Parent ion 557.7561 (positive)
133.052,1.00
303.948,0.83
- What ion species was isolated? [M+H]+
- Empirical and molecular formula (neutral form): C9H6I3NO3
- Chemotaxonomic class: Benzenoids > Benzene and substituted derivatives > Benzoic acids and derivatives
- Any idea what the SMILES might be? CC(=O)Nc1c(I)cc(I)c(C(=O)O)c1I
- Annotated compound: Acetrizoic acid
- Instrument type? Orbitrap ID-X
- Collision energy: merged NCE 20/30/60
